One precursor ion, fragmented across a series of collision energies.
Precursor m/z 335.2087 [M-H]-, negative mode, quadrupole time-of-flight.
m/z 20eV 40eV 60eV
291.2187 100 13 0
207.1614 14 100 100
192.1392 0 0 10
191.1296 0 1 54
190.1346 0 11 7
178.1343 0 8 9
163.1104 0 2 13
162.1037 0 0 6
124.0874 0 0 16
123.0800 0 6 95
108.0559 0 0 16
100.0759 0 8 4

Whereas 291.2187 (C16H27N4O-) is the most intense fragment under gentle conditions, 207.1614 (C11H19N4-) prevails under harsh ones.
formula: C17H28N4O3
smiles: CC(C)c1nc(CC2CCN(C(=O)C(C(=O)O)C(C)C)CC2)n[nH]1
name: 3-methyl-2-(4-{[5-(propan-2-yl)-1H-1,2,4-triazol-3-yl]methyl}piperidine-1-carbonyl)butanoic acid
